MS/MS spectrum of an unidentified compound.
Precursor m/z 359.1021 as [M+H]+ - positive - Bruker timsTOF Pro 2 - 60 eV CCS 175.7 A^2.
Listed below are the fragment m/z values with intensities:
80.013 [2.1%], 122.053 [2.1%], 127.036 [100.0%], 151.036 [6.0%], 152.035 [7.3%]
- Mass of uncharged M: 358.0941
- Assign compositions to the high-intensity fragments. 152.035 C7H6NO3+, 151.036 C9H5F2+
- Identify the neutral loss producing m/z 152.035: C9H9F4N
- Molecular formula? C16H14F4N2O3
- Please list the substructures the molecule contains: amide; benzene ring; trifluoromethyl; aryl fluoride
- Report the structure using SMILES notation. O=C(NC(CC(F)(F)F)c1ccc(F)cc1)c1noc2c1COCC2
